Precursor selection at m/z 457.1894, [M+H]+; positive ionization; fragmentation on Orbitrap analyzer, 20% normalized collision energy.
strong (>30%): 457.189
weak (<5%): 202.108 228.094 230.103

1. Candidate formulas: C24H21FN8O (-0.2 ppm), C13H26F2N10O4S (-1.3 ppm), C22H31F2N2O2PS (+2.0 ppm), C18H31ClF6N2S (+4.5 ppm); 115 CHNOPSFCl formulas within 5 ppm
2. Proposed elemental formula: C24H21FN8O
3. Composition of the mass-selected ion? C24H22FN8O+
4. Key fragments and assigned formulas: 230.103 C11H12N5O+
5. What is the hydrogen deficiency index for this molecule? 18
6. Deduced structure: O=C(Nc1ccc2nc(-c3cccc(F)c3)[nH]c2c1)C1CCN(c2ccc3nncn3n2)CC1
